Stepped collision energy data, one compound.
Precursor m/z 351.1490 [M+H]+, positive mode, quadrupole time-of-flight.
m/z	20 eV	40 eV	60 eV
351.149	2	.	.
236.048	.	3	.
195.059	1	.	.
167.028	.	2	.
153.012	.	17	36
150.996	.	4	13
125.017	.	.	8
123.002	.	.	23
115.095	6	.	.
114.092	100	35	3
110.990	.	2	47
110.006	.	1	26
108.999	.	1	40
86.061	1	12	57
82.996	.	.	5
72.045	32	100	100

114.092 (C6H12NO+) is most intense at low collision energy but is overtaken by 72.045 (C3H6NO+) at high collision energy.
Q: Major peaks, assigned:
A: 153.012 C6H5N2OS+; 150.996 C6H3N2OS+; 123.002 C5H3N2S+; 114.092 C6H12NO+; 86.061 C4H8NO+; 72.045 C3H6NO+
Q: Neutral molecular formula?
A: C16H22N4O3S
Q: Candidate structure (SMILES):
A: c1(-c2nnc(C3COCCN3C(=O)N(CC)C(C)C)o2)cccs1
